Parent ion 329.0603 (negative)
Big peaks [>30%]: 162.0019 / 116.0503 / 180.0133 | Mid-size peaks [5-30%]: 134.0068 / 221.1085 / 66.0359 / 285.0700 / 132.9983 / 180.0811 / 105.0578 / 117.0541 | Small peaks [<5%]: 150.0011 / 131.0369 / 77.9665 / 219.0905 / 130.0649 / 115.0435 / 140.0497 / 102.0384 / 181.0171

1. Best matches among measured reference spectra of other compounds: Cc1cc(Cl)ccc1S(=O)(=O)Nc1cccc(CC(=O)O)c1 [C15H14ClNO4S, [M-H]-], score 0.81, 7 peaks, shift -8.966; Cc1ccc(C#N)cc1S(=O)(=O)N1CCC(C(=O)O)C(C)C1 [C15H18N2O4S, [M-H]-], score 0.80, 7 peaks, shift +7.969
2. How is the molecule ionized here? [M-H]-
3. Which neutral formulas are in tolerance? C16H14N2O4S (+0.4 ppm), C19H10F4O (+2.4 ppm), C10H15N6O3PS (+3.6 ppm), C12H7F5N6 (+7.1 ppm); 94 CHNOPSFCl formulas within 10 ppm
4. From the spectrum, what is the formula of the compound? C16H14N2O4S
5. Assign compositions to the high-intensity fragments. 285.0700 C15H13N2O2S-; 180.0133 C8H6NO2S-; 162.0019 C8H4NOS-; 134.0068 C7H4NS-; 116.0503 C8H6N-
6. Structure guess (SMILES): Cc1ccc(C#N)cc1S(=O)(=O)Nc1cccc(CC(=O)O)c1
7. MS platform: Bruker timsTOF Pro 2
8. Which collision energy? 40 eV
9. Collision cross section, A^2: 172.7
